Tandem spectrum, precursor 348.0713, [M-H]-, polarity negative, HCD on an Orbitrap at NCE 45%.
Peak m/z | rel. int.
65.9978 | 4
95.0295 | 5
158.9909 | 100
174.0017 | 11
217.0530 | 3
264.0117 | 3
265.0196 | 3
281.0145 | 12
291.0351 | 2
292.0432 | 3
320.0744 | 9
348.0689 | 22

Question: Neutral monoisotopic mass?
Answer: 349.0784
Question: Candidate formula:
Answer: C17H16FNO4S
Question: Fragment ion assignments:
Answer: 281.0145 C15H7NO3S-
Question: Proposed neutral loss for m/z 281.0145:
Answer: C2H8FO
Question: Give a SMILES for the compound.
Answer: C1CCC2(C1)Oc1ccc(NS(=O)(=O)c3ccc(F)cc3)cc1O2
